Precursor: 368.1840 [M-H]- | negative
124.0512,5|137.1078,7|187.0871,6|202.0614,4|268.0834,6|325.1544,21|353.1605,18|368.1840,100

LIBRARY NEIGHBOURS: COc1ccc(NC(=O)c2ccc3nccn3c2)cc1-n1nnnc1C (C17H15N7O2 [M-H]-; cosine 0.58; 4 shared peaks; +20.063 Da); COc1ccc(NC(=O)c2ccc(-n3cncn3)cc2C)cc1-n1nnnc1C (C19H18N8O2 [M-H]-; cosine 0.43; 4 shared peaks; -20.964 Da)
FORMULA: C18H23N7O2
FRAGMENTS: 353.1605 C17H19N7O2-, 137.1078 C8H13N2-, 124.0512 C5H6N3O-
SMILES: COc1ccc(NC(=O)c2cnn(C(C)(C)C)c2C)cc1-n1nnnc1C
INSTRUMENT: Orbitrap ID-X
COLLISION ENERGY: 20% (normalized)
